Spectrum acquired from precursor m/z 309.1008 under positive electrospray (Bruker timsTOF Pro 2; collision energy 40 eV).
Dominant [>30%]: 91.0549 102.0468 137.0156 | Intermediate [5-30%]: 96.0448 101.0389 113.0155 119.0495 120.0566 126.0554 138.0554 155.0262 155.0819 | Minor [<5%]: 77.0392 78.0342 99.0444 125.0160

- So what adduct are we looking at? [M+H]+
- If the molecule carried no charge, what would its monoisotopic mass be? 308.0928
- What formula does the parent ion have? C15H18ClN2O3+
- Dominant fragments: 137.0156 C8H6Cl+; 102.0468 C8H6+; 91.0549 C7H7+
- What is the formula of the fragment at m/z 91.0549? C7H7+
- What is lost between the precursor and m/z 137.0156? C7H12N2O3
- List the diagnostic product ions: 125.0160 = chlorobenzyl; 91.0549 = benzyl/tropylium
- Suggest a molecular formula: C15H17ClN2O3
- Unsaturation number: 8
- Contained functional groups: alcohol, secondary amine, benzene ring, aryl chloride
- Can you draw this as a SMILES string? OCC(NCc1noc2c1COCC2)c1cccc(Cl)c1
